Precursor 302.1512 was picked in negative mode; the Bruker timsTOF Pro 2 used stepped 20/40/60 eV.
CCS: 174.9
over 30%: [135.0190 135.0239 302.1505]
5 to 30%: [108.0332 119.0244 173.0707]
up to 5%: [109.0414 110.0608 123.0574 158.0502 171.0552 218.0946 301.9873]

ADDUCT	[M-H]-
CANDIDATE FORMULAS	C16H21N3O3 (+0.6 ppm), C15H26ClNO3 (-5.4 ppm), C16H24ClF2N (+6.4 ppm), C10H23F2N3O5 (-6.9 ppm), C16H21F4N (-8.4 ppm); 20 CHNOPSFCl formulas within 10 ppm
FORMULA	C16H21N3O3
FRAGMENTS	173.0707 C10H9N2O-, 135.0190 C6H3N2O2-, 108.0332 C5H4N2O-
SMILES	COc1ccncc1NC(=O)C1CCCN(C(=O)C2CC2)C1
